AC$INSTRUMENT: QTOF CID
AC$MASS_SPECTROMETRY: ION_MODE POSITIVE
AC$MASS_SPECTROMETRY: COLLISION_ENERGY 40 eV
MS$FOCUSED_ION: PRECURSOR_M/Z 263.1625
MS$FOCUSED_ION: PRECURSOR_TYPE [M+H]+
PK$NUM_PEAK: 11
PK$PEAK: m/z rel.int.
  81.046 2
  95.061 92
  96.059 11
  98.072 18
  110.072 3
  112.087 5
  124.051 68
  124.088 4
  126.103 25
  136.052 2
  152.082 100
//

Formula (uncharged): C12H18N6O
What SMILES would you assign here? CCc1cc(NC(=O)NCCc2cn[nH]c2)nn1C
